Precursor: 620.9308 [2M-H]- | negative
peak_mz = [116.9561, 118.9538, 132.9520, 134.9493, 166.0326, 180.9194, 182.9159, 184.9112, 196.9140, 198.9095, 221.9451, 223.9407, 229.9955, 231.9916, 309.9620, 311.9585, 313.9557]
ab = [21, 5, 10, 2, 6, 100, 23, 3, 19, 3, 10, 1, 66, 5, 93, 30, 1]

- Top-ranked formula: C9H10ClNO5S2
- Best-matching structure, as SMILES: N1(S(=O)(=O)c2ccc(Cl)s2)CCOCC1C(=O)O
- Which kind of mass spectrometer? Bruker timsTOF Pro 2
- Collision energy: 40 eV
- CCS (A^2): 217.8
